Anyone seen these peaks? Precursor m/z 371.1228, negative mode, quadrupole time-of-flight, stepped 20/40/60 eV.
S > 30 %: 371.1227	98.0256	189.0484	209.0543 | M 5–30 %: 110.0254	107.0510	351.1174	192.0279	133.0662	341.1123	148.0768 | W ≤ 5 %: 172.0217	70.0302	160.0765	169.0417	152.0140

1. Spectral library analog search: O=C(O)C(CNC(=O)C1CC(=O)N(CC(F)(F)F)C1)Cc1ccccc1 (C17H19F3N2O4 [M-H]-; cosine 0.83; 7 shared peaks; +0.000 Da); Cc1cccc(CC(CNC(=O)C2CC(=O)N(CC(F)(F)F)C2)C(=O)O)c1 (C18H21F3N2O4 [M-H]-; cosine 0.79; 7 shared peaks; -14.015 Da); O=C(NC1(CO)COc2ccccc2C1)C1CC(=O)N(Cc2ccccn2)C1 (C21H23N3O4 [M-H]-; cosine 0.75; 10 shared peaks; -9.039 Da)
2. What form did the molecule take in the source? [M-H]-
3. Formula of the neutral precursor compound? C17H19F3N2O4
4. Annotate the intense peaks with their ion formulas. 351.1174 C17H17F2N2O4-, 209.0543 C7H8F3N2O2-, 189.0484 C7H7F2N2O2-
5. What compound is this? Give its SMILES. O=C(NC1(CO)COc2ccccc2C1)C1CC(=O)N(CC(F)(F)F)C1
